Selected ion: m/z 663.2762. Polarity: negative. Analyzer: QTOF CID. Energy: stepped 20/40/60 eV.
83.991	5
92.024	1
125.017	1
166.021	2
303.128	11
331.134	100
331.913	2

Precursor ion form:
[2M-H]-
What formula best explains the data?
C15H20N6OS
Which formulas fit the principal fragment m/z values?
331.134 C15H19N6OS-, 83.991 C3H2NS-
Top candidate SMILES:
C(NC(=O)C1C(C=C(C)C)C1(C)C)c1nc(-c2nn[nH]n2)cs1
